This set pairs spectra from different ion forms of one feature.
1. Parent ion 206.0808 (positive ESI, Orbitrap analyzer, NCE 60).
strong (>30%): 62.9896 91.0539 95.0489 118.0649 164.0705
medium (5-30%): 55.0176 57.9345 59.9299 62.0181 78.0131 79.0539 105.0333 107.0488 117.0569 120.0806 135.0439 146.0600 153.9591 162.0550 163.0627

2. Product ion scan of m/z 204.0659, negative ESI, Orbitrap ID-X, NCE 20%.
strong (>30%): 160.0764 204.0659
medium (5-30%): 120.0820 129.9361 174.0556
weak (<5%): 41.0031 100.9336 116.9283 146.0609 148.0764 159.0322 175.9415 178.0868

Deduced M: 205.0735 from 206.0808 as [M+H]+, 205.0732 from 204.0659 as [M-H]-.
{"formula": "C11H11NO3", "fragments": "from the [M+H]+ precursor, 164.0705 C9H10NO2+; 118.0649 C8H8N+; 107.0488 C7H7O+; 95.0489 C6H7O+; 91.0539 C7H7+", "smiles": "CN1C(=O)CCc2ccc(C(=O)O)cc21"}
